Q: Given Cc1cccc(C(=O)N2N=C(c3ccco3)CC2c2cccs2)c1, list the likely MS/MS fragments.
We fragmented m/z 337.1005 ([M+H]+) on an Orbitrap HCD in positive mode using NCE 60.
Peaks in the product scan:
strong (>30%): 119.0493
medium (5-30%): 91.0543 109.0108 109.0649 119.0602 173.0300
weak (<5%): 65.0386 136.0222
